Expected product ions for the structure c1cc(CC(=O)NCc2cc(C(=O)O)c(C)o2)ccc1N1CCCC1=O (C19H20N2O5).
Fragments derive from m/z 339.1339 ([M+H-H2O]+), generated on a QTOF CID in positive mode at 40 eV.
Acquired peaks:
STRONG [>30%] at m/z 174.092 [C11H12NO+].
MEDIUM [5-30%] at m/z 106.066 [C7H8N+]; 110.060 [C6H8NO+]; 120.045 [C7H6NO+]; 121.029 [C7H5O2+]; 123.044 [C7H7O2+]; 131.086 [C10H11+]; 139.039 [C7H7O3+]; 172.076 [C11H10NO+]; 200.071 [C12H10NO2+].
WEAK [<5%] at m/z 138.055 [C7H8NO2+].
CCS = 172.7
